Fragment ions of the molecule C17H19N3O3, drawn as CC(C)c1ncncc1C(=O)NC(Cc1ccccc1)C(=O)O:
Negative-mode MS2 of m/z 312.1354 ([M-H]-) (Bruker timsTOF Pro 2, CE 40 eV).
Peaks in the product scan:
mz: 93.0465; h: 100,
mz: 118.0658; h: 76; assignment: C8H8N-,
mz: 121.0764; h: 45; assignment: C7H9N2-,
mz: 176.0826; h: 28; assignment: C9H10N3O-,
mz: 175.0751; h: 23,
mz: 134.0358; h: 17; assignment: C6H4N3O-,
mz: 133.0277; h: 15,
mz: 177.0904; h: 12
